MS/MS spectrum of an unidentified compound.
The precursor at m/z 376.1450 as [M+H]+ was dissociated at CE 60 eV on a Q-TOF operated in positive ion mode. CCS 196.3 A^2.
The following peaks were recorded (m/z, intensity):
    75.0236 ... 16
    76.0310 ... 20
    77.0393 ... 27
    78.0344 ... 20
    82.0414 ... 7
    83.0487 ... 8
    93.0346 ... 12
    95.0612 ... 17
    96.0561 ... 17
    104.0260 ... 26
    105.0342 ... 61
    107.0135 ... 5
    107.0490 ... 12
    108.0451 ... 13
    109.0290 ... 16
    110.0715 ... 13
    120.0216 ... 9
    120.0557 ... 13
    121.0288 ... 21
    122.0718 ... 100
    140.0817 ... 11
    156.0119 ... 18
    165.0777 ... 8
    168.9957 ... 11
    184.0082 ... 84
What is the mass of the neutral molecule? 375.1365. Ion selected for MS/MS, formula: C17H22N5O3S+. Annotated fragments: 184.0082 C7H6NO3S+, 122.0718 C6H8N3+, 105.0342 C7H5O+. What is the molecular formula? C17H21N5O3S. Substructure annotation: amide, sulfonamide, benzene ring. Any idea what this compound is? 3-[(cyclopropylmethyl)sulfamoyl]-N-{5H,6H,7H,8H-[1,2,4]triazolo[1,5-a]pyridin-6-yl}benzamide. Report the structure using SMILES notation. O=C(NC1CCc2ncnn2C1)c1cccc(S(=O)(=O)NCC2CC2)c1.
